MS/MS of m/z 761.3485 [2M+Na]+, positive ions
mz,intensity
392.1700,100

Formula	C19H23N5O3
Instrument	Bruker timsTOF Pro 2
Collision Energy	40 eV
Ccs	276.2
